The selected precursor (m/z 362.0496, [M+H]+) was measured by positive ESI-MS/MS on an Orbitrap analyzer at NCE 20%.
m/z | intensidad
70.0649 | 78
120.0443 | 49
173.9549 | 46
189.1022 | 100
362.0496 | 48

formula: C16H16BrN3O2
precursor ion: C16H17BrN3O2+
fragments: 189.1022 C11H13N2O+; 173.9549 C5H5BrNO+; 120.0443 C7H6NO+; 70.0649 C4H8N+
smiles: O=C(Cc1cccnc1)N1CCC(Oc2ccncc2Br)C1
